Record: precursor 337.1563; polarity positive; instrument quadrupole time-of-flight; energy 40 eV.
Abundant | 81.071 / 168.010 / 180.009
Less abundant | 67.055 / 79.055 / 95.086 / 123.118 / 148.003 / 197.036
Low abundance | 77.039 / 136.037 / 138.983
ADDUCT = [M+H]+
NEUTRAL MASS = 336.1483
FORMULA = C15H23F3N2OS
SMILES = Cc1nc(C(F)(F)F)c(CNC(CCO)C2CCCCC2)s1
